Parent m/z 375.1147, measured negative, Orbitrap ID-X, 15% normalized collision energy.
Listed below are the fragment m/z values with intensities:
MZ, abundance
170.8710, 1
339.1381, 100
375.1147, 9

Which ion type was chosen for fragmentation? [M+Cl]-. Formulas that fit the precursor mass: C15H26ClFO5 (+0.1 ppm), C16H24N2O4S (-1.1 ppm), C16H27ClF2OS (+4.1 ppm); 30 CHNOPSFCl formulas within 5 ppm. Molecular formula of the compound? C16H24N2O4S. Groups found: amide, sulfonamide, benzene ring. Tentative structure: CC(C)(C)C(=O)Nc1ccc(S(=O)(=O)NCC2CCCO2)cc1.
